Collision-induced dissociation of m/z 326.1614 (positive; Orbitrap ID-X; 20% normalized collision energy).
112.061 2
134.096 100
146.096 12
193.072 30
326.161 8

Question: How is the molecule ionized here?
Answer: [M+H]+
Question: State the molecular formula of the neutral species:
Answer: C17H19N5O2
Question: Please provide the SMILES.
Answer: Cn1c(=O)c2[nH]c(CN3CCc4ccccc4C3)nc2n(C)c1=O
